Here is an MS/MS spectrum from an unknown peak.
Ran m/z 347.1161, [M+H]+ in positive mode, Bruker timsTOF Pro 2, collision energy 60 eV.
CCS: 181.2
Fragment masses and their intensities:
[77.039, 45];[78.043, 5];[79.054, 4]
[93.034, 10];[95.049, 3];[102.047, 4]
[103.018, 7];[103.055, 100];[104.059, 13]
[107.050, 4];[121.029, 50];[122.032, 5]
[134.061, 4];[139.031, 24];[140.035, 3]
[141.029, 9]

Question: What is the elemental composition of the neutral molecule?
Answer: C18H19ClN2O3
Question: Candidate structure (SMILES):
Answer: CNC(=O)c1ccc(OCC(=O)NC(C)c2ccccc2Cl)cc1
